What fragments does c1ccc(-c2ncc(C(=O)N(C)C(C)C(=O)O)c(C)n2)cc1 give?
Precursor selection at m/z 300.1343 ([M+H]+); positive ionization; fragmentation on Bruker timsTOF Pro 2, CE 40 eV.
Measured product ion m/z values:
Small peaks (up to 5%) at m/z 228.113 [C13H14N3O+] 171.093 [C11H11N2+] 168.069 [C11H8N2+] 96.045 [C5H6NO+].
Mid-size peaks (5 to 30%) at m/z 215.082 199.087 [C12H11N2O+] 169.077 [C11H9N2+] 142.066 115.055 104.050.
Big peaks (over 30%) at m/z 197.072 [C12H9N2O+] 94.029 [C5H4NO+].
CCS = 171.4
